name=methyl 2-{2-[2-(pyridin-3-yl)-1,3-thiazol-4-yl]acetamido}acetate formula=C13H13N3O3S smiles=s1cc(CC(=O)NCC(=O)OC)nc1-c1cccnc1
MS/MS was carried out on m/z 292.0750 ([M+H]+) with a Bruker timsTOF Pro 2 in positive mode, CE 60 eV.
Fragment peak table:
weak: m/z 142.0539
medium: m/z 131.0614 70.9960 176.0407 [C9H8N2S+] 175.0335 [C9H7N2S+] 203.0285 [C10H7N2OS+] 104.0502
strong: m/z 105.0455
CCS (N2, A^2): 167.0
